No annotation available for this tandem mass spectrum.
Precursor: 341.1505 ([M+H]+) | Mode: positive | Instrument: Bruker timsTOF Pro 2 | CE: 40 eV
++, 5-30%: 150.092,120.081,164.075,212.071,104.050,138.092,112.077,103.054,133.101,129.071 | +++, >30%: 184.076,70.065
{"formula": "C19H20N2O4", "smiles": "CC(=O)N1CCC(OC(=O)c2nc(-c3ccccc3)oc2C2CC2)C1"}
